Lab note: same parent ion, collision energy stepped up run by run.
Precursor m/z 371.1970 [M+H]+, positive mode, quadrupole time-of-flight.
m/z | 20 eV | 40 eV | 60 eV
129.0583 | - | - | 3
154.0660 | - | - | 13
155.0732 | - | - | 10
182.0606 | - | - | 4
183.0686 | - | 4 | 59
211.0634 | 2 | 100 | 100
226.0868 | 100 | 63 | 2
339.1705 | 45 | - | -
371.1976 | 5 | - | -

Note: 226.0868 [C14H12NO2+] is the top peak at low CE, replaced by 211.0634 [C13H9NO2+] once the energy is high.
FRAGMENTS	339.1705 C20H23N2O3+; 226.0868 C14H12NO2+; 211.0634 C13H9NO2+; 183.0686 C12H9NO+; 154.0660 C11H8N+
FORMULA	C21H26N2O4
NAME	N-[(4-methoxyoxan-4-yl)methyl]-2-[(2-methoxyphenyl)amino]benzamide
SMILES	COc1ccccc1Nc1ccccc1C(=O)NCC1(OC)CCOCC1
